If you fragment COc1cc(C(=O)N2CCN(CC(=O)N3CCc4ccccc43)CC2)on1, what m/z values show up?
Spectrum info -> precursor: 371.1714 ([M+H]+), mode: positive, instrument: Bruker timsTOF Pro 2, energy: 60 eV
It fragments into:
"mz","int"
"68.0374","0.04"
"70.0296","0.27"
"82.0660","0.04"
"83.0006","0.05"
"83.0611","0.04"
"97.0761","0.05"
"98.0242","0.46"
"98.0844","0.15"
"110.0601","0.04"
"123.0559","0.03"
"124.0640","0.04"
"126.0191","1.00"
"169.0611","0.21"
"180.0536","0.03"
"195.0769","0.33"
"224.1041","0.05"
